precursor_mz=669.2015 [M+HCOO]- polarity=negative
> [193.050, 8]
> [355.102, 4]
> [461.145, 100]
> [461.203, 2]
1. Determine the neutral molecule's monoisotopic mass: 624.2054
2. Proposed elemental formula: C29H36O15
3. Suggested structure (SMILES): OC1C(CO)OC(Oc2ccc(COC(=O)C=Cc3ccc(OC4OC(CO)C(O)C(O)C4O)c(OC)c3)cc2)C(O)C1O
4. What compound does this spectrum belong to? Bletilloside A
5. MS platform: Orbitrap ID-X
6. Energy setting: NCE 15%
